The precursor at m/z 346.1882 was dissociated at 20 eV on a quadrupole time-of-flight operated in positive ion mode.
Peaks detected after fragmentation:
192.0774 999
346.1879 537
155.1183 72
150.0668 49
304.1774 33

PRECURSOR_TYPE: [M+H]+. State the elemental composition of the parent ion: C17H24N5O3+. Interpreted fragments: 192.0774 C9H10N3O2+, 155.1183 C8H15N2O+, 150.0668 C7H8N3O+. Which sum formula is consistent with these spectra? C17H23N5O3. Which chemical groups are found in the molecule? amide, lactam, urea, pyridine, piperidine. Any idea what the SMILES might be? c1cc(NC(=O)N2CCCC3C(=O)N(C)CC32)cnc1N(C)C(C)=O.
